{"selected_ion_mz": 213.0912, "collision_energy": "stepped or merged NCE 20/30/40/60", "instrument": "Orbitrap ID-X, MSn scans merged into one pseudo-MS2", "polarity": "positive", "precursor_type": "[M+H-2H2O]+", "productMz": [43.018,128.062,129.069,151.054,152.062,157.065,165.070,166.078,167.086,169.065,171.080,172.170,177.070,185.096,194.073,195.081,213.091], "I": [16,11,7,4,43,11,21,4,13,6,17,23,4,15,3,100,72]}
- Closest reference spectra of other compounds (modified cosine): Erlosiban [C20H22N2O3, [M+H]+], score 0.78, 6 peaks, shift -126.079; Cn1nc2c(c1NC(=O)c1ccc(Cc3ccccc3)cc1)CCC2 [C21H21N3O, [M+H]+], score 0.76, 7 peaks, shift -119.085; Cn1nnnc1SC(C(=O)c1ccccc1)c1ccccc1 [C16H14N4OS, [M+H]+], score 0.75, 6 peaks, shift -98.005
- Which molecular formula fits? C14H16O4
- Major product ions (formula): 195.081 C14H11O+; 171.080 C12H11O+; 43.018 C2H3O+
- What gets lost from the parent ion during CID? H2O (water) to 195.081
- What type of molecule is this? Organoheterocyclic compounds > Benzopyrans > 2-benzopyrans
- Functional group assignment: lactone; ketone; phenol; benzene ring
- Putative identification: 3-(4-Oxopentyl)-8-hydroxy-3,4-dihydro-1H-2-benzopyran-1-one
- Tentative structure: CC(=O)CCCC1Cc2cccc(O)c2C(=O)O1
- Most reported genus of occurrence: Penicillium
